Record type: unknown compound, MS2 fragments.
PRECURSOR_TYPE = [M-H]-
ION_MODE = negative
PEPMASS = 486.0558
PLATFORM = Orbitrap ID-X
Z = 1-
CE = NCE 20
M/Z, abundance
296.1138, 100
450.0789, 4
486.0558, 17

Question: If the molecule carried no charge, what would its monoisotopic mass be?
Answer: 487.0637
Question: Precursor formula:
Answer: C22H18Cl2N5O2S-
Question: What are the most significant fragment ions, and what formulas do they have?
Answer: 450.0789 C22H17ClN5O2S-
Question: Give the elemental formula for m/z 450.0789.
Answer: C22H17ClN5O2S-
Question: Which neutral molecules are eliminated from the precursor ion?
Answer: ClH (hydrogen chloride) to 450.0789
Question: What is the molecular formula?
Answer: C22H19Cl2N5O2S
Question: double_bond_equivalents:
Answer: 15
Question: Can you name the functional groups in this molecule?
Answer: amide; methoxy; thioether; benzene ring; aryl chloride
Question: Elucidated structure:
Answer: COc1ccc(C(=O)NCCc2nnc3ccc(SCc4ccc(Cl)cc4Cl)nn23)cc1
